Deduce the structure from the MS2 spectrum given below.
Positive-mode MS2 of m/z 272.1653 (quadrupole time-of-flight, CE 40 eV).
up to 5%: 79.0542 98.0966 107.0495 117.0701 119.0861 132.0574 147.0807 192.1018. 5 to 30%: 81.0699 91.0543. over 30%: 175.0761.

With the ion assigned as [M+H]+, the free molecule has mass 272.1653 - 1.0073 = 271.1580.
13 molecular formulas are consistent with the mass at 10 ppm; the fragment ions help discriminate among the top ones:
C14H22FNO3 -1.3 ppm, 18%
C8H23FN5O2P +2.5 ppm, 86%
C17H21NO2 +2.9 ppm, 99%
C7H19F2N7O2 +4.4 ppm, 85%
C10H18FN7O +8.6 ppm, 22%
We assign C17H21NO2, which fits the MS/MS peaks best (+2.9 ppm; RDBE = 8).
Key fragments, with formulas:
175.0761 C11H11O2+, loss of C6H11N
119.0861 C9H11+, loss of C8H11NO2
107.0495 C7H7O+, loss of C10H15NO; hydroxybenzyl
98.0966 C6H12N+, loss of C11H10O2
91.0543 C7H7+, loss of C10H15NO2; benzyl/tropylium
81.0699 C6H9+, loss of C11H13NO2
Each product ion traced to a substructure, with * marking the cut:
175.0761 *C(=O)c1cc2c(cc1O)CCCC2
98.0966 *NCC1C2CCC21
81.0699 *CC1C2CCC12
Hence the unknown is O=C(NCC1C2CCC21)c1cc2c(cc1O)CCCC2, corresponding to C17H21NO2.
